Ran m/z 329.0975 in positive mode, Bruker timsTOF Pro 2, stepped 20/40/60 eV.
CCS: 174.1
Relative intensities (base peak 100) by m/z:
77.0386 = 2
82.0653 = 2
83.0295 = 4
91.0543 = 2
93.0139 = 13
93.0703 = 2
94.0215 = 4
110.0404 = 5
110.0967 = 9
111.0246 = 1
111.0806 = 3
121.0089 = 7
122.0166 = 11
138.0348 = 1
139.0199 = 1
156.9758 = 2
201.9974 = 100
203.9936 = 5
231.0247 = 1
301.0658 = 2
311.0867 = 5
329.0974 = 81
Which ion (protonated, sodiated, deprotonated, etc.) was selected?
[M+H]+
Determine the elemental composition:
C14H17FN2O4S
Candidate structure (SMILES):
NS(=O)(=O)c1ccc(F)c(C(=O)N2CCCC23CCOC3)c1
Which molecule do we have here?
4-fluoro-3-{7-oxa-1-azaspiro[4.4]nonane-1-carbonyl}benzene-1-sulfonamide
